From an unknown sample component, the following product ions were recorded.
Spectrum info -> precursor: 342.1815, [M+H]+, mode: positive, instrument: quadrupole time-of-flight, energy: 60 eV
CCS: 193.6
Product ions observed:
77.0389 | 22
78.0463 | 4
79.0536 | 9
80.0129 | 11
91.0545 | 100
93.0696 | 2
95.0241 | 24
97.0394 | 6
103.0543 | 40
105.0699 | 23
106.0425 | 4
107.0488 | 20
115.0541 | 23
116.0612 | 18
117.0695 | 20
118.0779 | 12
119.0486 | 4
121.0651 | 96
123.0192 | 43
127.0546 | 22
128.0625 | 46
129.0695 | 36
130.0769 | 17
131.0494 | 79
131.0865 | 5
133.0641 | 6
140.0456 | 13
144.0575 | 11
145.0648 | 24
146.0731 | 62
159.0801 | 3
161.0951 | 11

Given [M+H]+, one obtains M = 342.1815 - 1.0073 = 341.1742 Da.
Filtering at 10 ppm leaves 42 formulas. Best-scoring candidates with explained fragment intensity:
C19H23N3O3 +0.8 ppm, 100%
C13H24N7O2P +3.9 ppm, 100%
C12H20FN9O2 +5.3 ppm, 100%
Tied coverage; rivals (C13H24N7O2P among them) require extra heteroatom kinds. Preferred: C19H23N3O3, +0.8 ppm, RDBE 10.
Assigned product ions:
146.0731 C8H8N3+, loss of C11H16O3
131.0494 C9H7O+, loss of C10H17N3O2
129.0695 C10H9+, loss of C9H15N3O3
128.0625 C10H8+, loss of C9H16N3O3
123.0192 C5H3N2O2+, loss of C14H21NO
121.0651 C8H9O+, loss of C11H15N3O2
103.0543 C8H7+, loss of C11H17N3O3
95.0241 C4H3N2O+, loss of C15H21NO2
91.0545 C7H7+, loss of C12H17N3O3; benzyl/tropylium
Here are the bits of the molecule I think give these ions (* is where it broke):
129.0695 *c1ccc(C(*)C2CC2)cc1
128.0625 *c1ccc(C(*)C2CC2)cc1
123.0192 *C(=O)c1ccc(=O)n(*)n1
121.0651 *C(*)c1ccc(OC)cc1
The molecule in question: N-[cyclopropyl(4-methoxyphenyl)methyl]-6-oxo-1-propyl-1,6-dihydropyridazine-3-carboxamide (C19H23N3O3), SMILES O(C)c1ccc(C(NC(=O)c2ccc(=O)n(CCC)n2)C2CC2)cc1.
